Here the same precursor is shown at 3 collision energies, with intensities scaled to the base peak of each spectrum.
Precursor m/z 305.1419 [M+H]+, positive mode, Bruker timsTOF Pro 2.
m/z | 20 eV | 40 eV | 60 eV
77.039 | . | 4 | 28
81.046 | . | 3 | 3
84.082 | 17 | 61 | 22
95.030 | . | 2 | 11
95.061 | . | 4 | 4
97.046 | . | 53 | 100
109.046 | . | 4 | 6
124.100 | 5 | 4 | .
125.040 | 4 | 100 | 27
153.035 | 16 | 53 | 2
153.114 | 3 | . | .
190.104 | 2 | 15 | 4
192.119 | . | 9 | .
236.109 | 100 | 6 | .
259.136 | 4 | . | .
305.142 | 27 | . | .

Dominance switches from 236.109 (C13H15FNO2+) to 97.046 (C6H6F+) across the collision energy range.
1. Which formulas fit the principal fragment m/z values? 236.109 C13H15FNO2+; 190.104 C12H13FN+; 153.035 C8H6FO2+; 125.040 C7H6FO+; 97.046 C6H6F+; 95.030 C6H4F+; 84.082 C5H10N+
2. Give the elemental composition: C15H17FN4O2
3. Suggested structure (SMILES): O=C(O)C(c1ccc(F)cc1)N1CCCC(n2ccnn2)C1
